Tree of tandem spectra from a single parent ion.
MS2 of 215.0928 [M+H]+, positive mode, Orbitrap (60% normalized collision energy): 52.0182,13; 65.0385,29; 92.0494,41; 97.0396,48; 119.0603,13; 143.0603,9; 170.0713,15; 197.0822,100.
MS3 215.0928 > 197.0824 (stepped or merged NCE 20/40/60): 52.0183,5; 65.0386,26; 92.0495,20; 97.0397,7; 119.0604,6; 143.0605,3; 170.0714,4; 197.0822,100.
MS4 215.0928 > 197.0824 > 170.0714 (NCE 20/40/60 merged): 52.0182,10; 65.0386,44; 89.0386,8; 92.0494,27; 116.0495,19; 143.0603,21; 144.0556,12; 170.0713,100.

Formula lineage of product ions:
C11H11N4O+ -(H2O)-> C11H9N4+ -(CHN)-> C10H8N3+
Q: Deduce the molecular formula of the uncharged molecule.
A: C11H10N4O
Q: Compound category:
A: Benzenoids > Benzene and substituted derivatives > Anilides
Q: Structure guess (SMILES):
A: Nc1ccccc1NC(=O)c1cnccn1
Q: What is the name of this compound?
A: BG45
